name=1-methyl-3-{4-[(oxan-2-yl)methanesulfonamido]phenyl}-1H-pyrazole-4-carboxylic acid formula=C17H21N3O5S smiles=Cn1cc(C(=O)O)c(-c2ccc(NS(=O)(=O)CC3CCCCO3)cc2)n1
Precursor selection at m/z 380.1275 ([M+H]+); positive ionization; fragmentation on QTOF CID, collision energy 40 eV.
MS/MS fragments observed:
tall (above 30% of base peak): m/z 217.086
medium (5-30%): m/z 173.095 / 200.082 [C11H10N3O+]
short (below 5%): m/z 199.075 / 216.077 [C11H10N3O2+] / 230.093 / 198.067 [C11H8N3O+] / 172.087 [C10H10N3+]
